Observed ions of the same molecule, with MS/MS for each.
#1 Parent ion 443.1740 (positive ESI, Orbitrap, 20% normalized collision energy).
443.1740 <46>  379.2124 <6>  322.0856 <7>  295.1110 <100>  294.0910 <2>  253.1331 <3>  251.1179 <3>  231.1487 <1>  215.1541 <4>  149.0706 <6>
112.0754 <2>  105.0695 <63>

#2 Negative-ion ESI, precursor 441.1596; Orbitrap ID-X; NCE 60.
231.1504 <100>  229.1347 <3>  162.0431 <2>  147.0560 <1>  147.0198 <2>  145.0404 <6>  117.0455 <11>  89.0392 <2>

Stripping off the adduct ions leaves 442.1667 from 443.1740 as [M+H]+, 442.1669 from 441.1596 as [M-H]-.
Best-fit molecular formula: C22H26N4O4S
Assigned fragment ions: from the [M+H]+ precursor, 322.0856 C14H16N3O4S+; 295.1110 C14H19N2O3S+; 215.1541 C14H19N2+; 149.0706 C8H9N2O+; 105.0695 C8H9+
SMILES: C1CN(S(=O)(=O)c2ccc(-c3cc(C)[nH]n3)o2)CCC1C(=O)NCc1cccc(C)c1
Best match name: 1-{[5-(3-METHYL-1H-PYRAZOL-5-YL)FURAN-2-YL]SULFONYL}-N-[(3-METHYLPHENYL)METHYL]PIPERIDINE-4-CARBOXAMIDE
